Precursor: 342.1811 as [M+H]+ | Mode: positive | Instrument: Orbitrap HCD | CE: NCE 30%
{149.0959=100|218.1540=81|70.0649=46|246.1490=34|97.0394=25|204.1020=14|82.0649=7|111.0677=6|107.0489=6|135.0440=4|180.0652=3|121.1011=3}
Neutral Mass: 341.1739
Candidate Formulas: C19H23N3O3 (-0.3 ppm), C13H29Cl2N5O (-3.2 ppm), C12H20FN9O2 (+4.2 ppm); 19 CHNOPSFCl formulas within 5 ppm
Formula: C19H23N3O3
Fragments: 218.1540 C14H20NO+; 149.0959 C10H13O+; 70.0649 C4H8N+
Smiles: CC(C)c1ccc(OCC(=O)N2CCC(Oc3ncccn3)C2)cc1
